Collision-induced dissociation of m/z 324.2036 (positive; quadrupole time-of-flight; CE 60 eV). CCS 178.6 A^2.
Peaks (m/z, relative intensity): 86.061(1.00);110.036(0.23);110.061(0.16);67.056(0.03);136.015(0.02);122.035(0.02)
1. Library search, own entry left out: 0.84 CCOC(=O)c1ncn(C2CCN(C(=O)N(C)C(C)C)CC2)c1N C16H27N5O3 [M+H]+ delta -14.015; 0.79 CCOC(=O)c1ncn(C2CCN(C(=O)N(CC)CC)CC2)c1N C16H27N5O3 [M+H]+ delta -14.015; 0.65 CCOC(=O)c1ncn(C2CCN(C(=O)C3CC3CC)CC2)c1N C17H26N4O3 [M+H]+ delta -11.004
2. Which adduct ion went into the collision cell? [M+H]+
3. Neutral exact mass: 323.1957
4. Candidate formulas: C15H25N5O3 (+1.8 ppm), C14H30ClN3O3 (-3.9 ppm), C10H26ClN9O (+4.5 ppm), C15H28ClF2N3 (+7.2 ppm); 15 CHNOPSFCl formulas within 10 ppm
5. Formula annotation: C15H25N5O3
6. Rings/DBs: 6
7. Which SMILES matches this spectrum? CCOC(=O)c1ncn(C2CCN(C(=O)N(C)CC)CC2)c1N
8. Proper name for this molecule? ethyl 5-amino-1-{1-[ethyl(methyl)carbamoyl]piperidin-4-yl}-1H-imidazole-4-carboxylate
